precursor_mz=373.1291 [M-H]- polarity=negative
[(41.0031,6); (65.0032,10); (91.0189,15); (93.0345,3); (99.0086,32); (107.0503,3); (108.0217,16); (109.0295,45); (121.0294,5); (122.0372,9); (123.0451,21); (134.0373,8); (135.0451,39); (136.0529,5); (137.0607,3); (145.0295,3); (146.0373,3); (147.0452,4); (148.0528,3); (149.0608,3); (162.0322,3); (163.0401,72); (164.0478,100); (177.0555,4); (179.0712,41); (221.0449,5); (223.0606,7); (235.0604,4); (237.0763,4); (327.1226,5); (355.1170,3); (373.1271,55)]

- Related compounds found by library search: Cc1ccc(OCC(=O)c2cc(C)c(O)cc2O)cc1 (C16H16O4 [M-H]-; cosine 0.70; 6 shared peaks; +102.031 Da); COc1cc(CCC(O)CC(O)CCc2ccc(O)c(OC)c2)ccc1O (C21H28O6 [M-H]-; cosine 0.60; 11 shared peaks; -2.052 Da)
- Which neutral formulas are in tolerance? C20H22O7 (-0.5 ppm), C15H29Cl2FN2OS (+0.6 ppm), C11H24FN4O7P (-0.8 ppm), C11H19ClF4N8 (+1.7 ppm), C15H22F4O6 (+3.0 ppm); 55 CHNOPSFCl formulas within 5 ppm
- Neutral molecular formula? C20H22O7
- Double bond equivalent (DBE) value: 10
- Is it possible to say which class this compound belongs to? Tetrahydrofuran lignans
- NP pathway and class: Shikimates and Phenylpropanoids > Lignans > Dibenzylbutyrolactone lignans
- Best-matching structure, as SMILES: COc1cc(CC2COC(=O)C2(O)Cc2ccc(O)c(OC)c2)ccc1O
- What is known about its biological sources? Wikstroemia indica, Trachelospermum axillare, Bupleurum salicifolium, Trachelospermum asiaticum, among others
- MS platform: Orbitrap ID-X, MSn scans merged into one pseudo-MS2
- CE: stepped or merged NCE 20/30/40/60
